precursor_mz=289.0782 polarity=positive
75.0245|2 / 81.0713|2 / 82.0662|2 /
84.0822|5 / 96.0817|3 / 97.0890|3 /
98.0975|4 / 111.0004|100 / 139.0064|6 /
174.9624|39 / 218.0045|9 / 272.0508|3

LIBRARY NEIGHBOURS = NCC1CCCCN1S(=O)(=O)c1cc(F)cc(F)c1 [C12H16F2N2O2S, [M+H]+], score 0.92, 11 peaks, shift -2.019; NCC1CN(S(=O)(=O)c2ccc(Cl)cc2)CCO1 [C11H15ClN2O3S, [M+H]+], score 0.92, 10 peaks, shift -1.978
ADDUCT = [M+H]+
FORMULA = C12H17ClN2O2S
PRECURSOR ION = C12H18ClN2O2S+
GROUPS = primary amine, sulfonamide, benzene ring, piperidine, aryl chloride
SMILES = NCC1CCCCN1S(=O)(=O)c1cccc(Cl)c1
NAME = 1-[1-(3-chlorobenzenesulfonyl)piperidin-2-yl]methanamine
INSTRUMENT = Bruker timsTOF Pro 2
COLLISION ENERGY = 40 eV
CCS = 167.5
